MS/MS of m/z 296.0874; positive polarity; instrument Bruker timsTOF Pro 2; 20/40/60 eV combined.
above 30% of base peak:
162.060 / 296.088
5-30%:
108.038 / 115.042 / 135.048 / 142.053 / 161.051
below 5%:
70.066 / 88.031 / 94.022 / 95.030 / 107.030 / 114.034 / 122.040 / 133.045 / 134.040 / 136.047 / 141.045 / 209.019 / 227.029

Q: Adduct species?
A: [M+H]+
Q: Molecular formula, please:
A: C13H14FN3O2S
Q: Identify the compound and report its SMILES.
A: CC1(NS(=O)(=O)c2ccc(-n3cccn3)c(F)c2)CC1
